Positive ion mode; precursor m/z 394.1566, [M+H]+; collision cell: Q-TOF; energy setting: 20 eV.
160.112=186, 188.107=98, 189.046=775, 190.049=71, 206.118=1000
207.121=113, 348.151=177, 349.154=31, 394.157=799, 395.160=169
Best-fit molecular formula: C22H20FN3O3
What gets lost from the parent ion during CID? CH2O2 (formic acid (or H2O + CO)) to 348.151
Write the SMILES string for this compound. c1(F)ccc(-c2n[nH]cc2C(=O)N2CCC(C(=O)O)(c3ccccc3)CC2)cc1
Compound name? 1-[3-(4-fluorophenyl)-1H-pyrazole-4-carbonyl]-4-phenylpiperidine-4-carboxylic acid
